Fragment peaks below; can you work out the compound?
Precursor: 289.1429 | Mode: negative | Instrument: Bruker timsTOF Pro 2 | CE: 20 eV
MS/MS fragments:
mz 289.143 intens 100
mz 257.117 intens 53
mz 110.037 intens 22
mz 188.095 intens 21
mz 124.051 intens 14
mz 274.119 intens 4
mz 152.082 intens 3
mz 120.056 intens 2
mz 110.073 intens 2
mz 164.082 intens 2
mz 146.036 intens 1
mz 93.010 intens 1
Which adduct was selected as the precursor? [M-H]-. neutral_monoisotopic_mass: 290.1491. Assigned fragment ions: 257.117 C12H13N6O-, 124.051 C5H6N3O-, 110.037 C4H4N3O-. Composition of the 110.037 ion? C4H4N3O-. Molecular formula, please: C13H18N6O2. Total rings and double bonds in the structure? 8. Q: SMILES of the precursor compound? COc1ccnc(N2CC(OC)CC2c2nc(C)n[nH]2)n1.
